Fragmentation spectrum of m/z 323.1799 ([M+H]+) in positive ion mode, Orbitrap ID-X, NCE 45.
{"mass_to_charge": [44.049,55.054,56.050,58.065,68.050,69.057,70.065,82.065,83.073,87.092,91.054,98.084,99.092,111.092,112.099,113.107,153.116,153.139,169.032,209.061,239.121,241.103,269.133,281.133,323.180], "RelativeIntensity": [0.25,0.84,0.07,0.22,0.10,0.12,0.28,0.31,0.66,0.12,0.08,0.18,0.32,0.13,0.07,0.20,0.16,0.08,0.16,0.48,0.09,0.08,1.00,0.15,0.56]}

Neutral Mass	322.1715
Precursor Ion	C17H27N2O2S+
Formula	C17H26N2O2S
Rdbe	6
Groups	tertiary amine, sulfonamide, benzene ring
Smiles	C1CCC1N1CCCN(S(=O)(=O)c2ccc(C)c(C)c2)CC1
Name	1-cyclobutyl-4-((3,4-dimethylphenyl)sulfonyl)-1,4-diazepane
